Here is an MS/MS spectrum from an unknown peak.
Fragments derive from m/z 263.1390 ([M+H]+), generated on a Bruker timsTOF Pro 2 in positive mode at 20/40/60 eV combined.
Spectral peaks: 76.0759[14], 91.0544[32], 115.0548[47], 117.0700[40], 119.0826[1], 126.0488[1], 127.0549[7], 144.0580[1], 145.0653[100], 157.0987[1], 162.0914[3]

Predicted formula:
C14H18N2O3
Please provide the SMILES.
CC(CO)NC(=O)NC(C)c1cc2ccccc2o1
